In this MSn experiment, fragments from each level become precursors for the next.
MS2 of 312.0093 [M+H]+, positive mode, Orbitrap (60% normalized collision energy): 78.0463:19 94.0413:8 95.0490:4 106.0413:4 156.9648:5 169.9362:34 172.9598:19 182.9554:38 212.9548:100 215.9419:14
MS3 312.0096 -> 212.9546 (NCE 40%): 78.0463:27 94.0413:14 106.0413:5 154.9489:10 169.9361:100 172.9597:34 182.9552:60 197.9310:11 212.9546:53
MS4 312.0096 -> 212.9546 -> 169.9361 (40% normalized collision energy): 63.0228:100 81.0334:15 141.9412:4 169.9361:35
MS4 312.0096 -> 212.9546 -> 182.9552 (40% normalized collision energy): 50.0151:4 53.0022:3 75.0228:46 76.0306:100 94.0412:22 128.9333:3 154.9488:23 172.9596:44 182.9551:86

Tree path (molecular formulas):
C10H11BrN5O2+ -(C2H5N5)-> C8H6BrO2+ -(C2H3O)-> C6H3BrO+
formula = C10H10BrN5O2
smiles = c1(Br)ccc(OC)c(C(=O)Nc2nnn(C)n2)c1
name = 5-bromo-2-methoxy-N-(2-methyltetrazol-5-yl)benzamide
